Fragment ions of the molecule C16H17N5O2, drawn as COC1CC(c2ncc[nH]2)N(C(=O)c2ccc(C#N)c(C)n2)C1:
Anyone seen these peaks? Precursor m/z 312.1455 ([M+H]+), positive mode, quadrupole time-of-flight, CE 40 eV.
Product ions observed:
strong (>30%): 200.082 [C11H10N3O+] 119.061 [C7H7N2+]
medium (5-30%): 145.076 [C9H9N2+] 117.045 [C7H5N2+] 95.060 [C5H7N2+] 78.034 [C5H4N+]
weak (<5%): 162.067 [C8H8N3O+] 145.040 [C8H5N2O+] 131.061 [C8H7N2+]
Collision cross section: 177.2
